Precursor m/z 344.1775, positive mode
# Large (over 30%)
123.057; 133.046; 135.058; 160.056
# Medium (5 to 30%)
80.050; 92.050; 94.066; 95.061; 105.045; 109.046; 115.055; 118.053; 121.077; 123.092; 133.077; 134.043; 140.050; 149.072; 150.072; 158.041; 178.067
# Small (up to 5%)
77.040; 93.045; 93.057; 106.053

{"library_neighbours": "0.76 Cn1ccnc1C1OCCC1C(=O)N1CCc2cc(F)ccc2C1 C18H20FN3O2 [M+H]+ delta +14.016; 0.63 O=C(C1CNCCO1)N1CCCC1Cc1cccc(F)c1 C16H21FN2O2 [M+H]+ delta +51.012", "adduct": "[M+H]+", "candidate_formulas": "C12H22FN9S (-0.2 ppm), C19H22FN3O2 (+1.8 ppm), C17H27FNO3P (-3.0 ppm), C16H23F6N (-9.5 ppm); 44 CHNOPSFCl formulas within 10 ppm", "formula": "C19H22FN3O2", "precursor_ion": "C19H23FN3O2+", "fragments": "160.056 C10H7FN+; 134.043 C8H5FN+; 133.046 C9H6F+", "diagnostic_ions": "109.046 = fluorobenzyl", "smiles": "C1c2c(nn(C)c2C(=O)N2CCc3cccc(F)c3C2)C(C)OC1C", "instrument": "Bruker timsTOF Pro 2", "collision_energy": "60 eV", "ccs": "181.7"}
